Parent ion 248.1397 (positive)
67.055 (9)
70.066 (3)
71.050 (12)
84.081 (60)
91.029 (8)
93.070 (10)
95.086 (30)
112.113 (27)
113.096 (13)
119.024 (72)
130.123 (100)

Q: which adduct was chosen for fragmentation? [M+H]+. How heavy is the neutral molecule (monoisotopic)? 247.1321. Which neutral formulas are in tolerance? C13H17N3O2 (+1.4 ppm), C8H18ClN7 (+4.9 ppm), C12H22ClNO2 (-6.0 ppm); 6 CHNOPSFCl formulas within 10 ppm. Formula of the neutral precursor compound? C13H17N3O2. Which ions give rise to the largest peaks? 130.123 C7H16NO+; 119.024 C6H3N2O+; 113.096 C7H13O+; 112.113 C7H14N+; 95.086 C7H11+; 93.070 C7H9+; 84.081 C5H10N+; 71.050 C4H7O+. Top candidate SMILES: N#Cc1c[nH]c(C(=O)N2CCCCC2CCO)c1. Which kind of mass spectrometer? Bruker timsTOF Pro 2. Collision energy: 40 eV. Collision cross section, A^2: 160.1.
